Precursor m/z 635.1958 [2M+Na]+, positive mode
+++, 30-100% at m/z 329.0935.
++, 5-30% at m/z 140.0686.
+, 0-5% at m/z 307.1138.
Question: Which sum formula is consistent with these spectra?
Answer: C15H18N2O3S
Question: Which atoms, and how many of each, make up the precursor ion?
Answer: C30H36N4NaO6S2+
Question: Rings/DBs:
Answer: 8
Question: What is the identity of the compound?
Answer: (2S,4S)-N-[(1-benzothiophen-2-yl)methyl]-4-hydroxy-2-(hydroxymethyl)pyrrolidine-1-carboxamide
Question: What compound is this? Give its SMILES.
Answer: O=C(NCc1cc2ccccc2s1)N1CC(O)CC1CO
Question: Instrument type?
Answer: Bruker timsTOF Pro 2
Question: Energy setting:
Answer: 40 eV
Question: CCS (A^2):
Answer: 287.7
